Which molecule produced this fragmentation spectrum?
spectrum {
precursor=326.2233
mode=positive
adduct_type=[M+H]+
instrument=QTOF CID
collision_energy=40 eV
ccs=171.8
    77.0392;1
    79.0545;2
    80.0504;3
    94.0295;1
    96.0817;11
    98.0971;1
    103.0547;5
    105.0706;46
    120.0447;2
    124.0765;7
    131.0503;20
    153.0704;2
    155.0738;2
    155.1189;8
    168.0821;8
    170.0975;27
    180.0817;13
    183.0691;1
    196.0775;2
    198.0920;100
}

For [M+H]+ the neutral molecule weighs 326.2233 - 1.0073 = 325.2160.
The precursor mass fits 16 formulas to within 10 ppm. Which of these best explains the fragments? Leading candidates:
C20H27N3O +1.9 ppm, 100%
C10H25F2N9O +3.1 ppm, 66%
C13H24FN9 +6.6 ppm, 66%
Only C20H27N3O explains m/z 155.1189, assigning it to C8H15N2O+; C13H24FN9 does not.
Fragment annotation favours C20H27N3O, with a +1.9 ppm error and RDBE of 9.
Reading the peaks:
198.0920 C13H12NO+, loss of C7H16N2
180.0817 C13H10N+, loss of C7H18N2O
170.0975 C12H12N+, loss of C8H16N2O
105.0706 C8H9+, loss of C12H19N3O
96.0817 C6H10N+, loss of C14H18N2O
Bond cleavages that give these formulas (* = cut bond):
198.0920 *C(=O)c1cccn1CCc1ccccc1
170.0975 *c1cccn1CCc1ccccc1
105.0706 *CCc1ccccc1
96.0817 *CC1CCCN(*)C1
Correct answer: CNCC1CCCN(C(=O)c2cccn2CCc2ccccc2)C1 with formula C20H27N3O
